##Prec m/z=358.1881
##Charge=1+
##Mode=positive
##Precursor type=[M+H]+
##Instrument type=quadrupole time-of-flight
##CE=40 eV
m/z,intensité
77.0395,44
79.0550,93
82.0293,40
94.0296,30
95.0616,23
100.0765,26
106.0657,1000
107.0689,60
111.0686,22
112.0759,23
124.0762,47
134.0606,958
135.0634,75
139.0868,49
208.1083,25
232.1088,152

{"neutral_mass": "357.1801", "precursor_ion": "C18H24N5O3+", "fragments": "232.1088 C12H14N3O2+; 134.0606 C8H8NO+; 106.0657 C7H8N+", "diagnostic_ions": "100.0765 = methylene-morpholinium", "formula": "C18H23N5O3", "rdbe": "10", "groups": "amide; tertiary amine; morpholine", "smiles": "Cc1noc(C2COCCN2C2CN(C(=O)c3cccn3C3CC3)C2)n1", "name": "4-[1-(1-cyclopropyl-1H-pyrrole-2-carbonyl)azetidin-3-yl]-3-(3-methyl-1,2,4-oxadiazol-5-yl)morpholine"}
